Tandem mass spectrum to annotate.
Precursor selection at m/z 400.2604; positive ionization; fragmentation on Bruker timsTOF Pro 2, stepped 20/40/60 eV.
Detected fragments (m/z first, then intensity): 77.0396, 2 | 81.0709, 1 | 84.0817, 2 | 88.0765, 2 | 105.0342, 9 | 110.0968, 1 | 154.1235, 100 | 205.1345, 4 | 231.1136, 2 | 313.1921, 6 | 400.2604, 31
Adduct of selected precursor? [M+H]+
Q: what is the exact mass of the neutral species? 399.2522
Write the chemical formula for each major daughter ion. 313.1921 C19H25N2O2+, 205.1345 C12H17N2O+, 154.1235 C9H16NO+, 105.0342 C7H5O+
Which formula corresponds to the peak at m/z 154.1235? C9H16NO+
Suggest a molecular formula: C23H33N3O3
RDB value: 9
Please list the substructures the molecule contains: amide, tertiary amine, benzene ring, piperidine, morpholine
Name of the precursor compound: N-(1-{2-[1-(morpholin-4-yl)cyclopentyl]acetyl}piperidin-4-yl)benzamide
What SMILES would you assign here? O=C(NC1CCN(C(=O)CC2(N3CCOCC3)CCCC2)CC1)c1ccccc1
